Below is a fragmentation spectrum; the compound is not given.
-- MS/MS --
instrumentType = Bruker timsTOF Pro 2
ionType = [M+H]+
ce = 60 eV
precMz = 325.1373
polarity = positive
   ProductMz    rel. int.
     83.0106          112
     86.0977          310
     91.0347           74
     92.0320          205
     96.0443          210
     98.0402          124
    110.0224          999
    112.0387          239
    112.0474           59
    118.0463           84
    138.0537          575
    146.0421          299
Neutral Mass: 324.1297
Precursor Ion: C13H20F3N2O4+
Fragments: 118.0463 C5H6F2N+, 112.0387 C5H6NO2+, 110.0224 C3H3F3N+, 96.0443 C5H6NO+, 92.0320 C3H4F2N+, 86.0977 C5H12N+, 83.0106 C2H2F3+
Diagnostic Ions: 86.0977 = leucine/isoleucine immonium
Formula: C13H19F3N2O4
Rdbe: 4
Groups: carboxylic acid; amide; lactam; trifluoromethyl
Smiles: N1(CC(F)(F)F)CC(C(=O)NC(CC(C)C)C(=O)O)CC1=O
